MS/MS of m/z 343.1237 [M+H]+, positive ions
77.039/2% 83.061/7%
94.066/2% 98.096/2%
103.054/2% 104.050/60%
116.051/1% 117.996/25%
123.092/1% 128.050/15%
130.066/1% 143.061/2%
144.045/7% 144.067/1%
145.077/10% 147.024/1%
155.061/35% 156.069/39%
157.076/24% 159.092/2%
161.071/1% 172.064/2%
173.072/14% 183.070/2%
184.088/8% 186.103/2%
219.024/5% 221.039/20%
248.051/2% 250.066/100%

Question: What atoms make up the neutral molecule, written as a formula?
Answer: C17H18N4O2S
Question: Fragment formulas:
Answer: 250.066 C11H12N3O2S+; 221.039 C10H9N2O2S+; 219.024 C10H7N2O2S+; 157.076 C10H9N2+; 156.069 C10H8N2+; 155.061 C10H7N2+; 104.050 C7H6N+; 83.061 C4H7N2+
Question: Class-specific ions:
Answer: 77.039 = phenyl
Question: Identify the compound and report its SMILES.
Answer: CN(C(C)(C#N)C1CC1)S(=O)(=O)c1cnc(-c2ccccc2)nc1
Question: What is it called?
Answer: N-(1-cyano-1-cyclopropylethyl)-N-methyl-2-phenylpyrimidine-5-sulfonamide
Question: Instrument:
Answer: Bruker timsTOF Pro 2
Question: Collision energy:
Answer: 40 eV
